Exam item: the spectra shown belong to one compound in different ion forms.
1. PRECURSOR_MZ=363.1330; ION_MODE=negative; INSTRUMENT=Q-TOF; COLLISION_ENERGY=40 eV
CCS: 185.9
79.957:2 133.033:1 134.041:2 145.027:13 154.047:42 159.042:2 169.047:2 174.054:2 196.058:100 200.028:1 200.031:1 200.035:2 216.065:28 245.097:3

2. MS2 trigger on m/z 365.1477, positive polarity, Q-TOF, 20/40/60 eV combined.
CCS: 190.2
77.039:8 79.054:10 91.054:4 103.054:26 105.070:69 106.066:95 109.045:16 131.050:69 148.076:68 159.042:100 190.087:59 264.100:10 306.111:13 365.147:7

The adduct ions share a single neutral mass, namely 364.1403 from 363.1330 as [M-H]-; 364.1404 from 365.1477 as [M+H]+.
{"formula": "C19H19F3N2O2", "fragments": "from the [M-H]- precursor, 216.065 C10H9F3NO-; 196.058 C10H8F2NO-; 154.047 C8H6F2N-; 145.027 C7H4F3-", "smiles": "CC(=O)NC(CC(=O)NCc1ccc(C(F)(F)F)cc1)c1ccccc1"}
